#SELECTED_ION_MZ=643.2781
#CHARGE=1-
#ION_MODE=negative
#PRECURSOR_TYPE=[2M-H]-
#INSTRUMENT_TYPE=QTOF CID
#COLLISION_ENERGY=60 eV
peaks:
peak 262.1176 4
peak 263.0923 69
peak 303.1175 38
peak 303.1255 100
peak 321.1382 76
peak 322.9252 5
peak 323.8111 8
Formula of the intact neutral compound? C18H18N4O2
Annotated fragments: 303.1255 C18H15N4O-, 263.0923 C15H11N4O-
SMILES: O=C1CCc2cc(C(=O)Nc3cnccc3NC3CC3)ccc2N1
